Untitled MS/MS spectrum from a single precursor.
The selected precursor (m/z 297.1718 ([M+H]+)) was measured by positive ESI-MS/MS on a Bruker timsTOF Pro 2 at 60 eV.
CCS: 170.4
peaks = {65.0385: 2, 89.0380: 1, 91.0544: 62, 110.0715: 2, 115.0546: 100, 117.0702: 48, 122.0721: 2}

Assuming [M+H]+, what neutral mass results? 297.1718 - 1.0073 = 296.1645 Da.
Formula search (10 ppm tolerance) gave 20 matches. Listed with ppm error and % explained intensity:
C14H21FN4O2 -1.1 ppm, 100%
C17H20N4O +2.7 ppm, 100%
C15H25N2O2P -2.8 ppm, 100%
C10H17FN10 +8.0 ppm, 100%
C14H24N4OS -8.6 ppm, 100%
In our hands C17H20N4O and C10H17FN10 covered the product ions equally; we went with C17H20N4O (+2.7 ppm, RDBE 10).
MS2 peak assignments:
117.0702 C9H9+, loss of C8H12N4O
115.0546 C9H7+, loss of C8H14N4O
91.0544 C7H7+, loss of C10H14N4O
The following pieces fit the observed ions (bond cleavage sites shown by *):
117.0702 *C1(c2ccccc2)CC1
115.0546 *C1(c2ccccc2)CC1
The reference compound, CN(Cc1nnc2n1CCC2)C(=O)C1(c2ccccc2)CC1, has the formula C17H20N4O.
